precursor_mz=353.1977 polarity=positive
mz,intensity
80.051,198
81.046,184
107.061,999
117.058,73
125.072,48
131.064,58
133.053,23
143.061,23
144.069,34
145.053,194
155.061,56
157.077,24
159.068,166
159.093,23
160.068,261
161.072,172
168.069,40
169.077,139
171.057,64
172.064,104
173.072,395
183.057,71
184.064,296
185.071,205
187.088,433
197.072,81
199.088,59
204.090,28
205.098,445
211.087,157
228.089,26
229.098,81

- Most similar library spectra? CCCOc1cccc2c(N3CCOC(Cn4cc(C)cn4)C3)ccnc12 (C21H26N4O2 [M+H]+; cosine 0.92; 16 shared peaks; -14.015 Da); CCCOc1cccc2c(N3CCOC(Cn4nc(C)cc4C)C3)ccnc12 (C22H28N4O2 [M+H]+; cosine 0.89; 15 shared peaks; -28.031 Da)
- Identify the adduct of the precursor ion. [M+H]+
- Empirical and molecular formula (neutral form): C20H24N4O2
- Inferred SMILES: CCCOc1cccc2c(N3CCOC(Cn4cccn4)C3)ccnc12
- MS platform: Bruker timsTOF Pro 2
- Which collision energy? 60 eV
- Collision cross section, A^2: 185.7
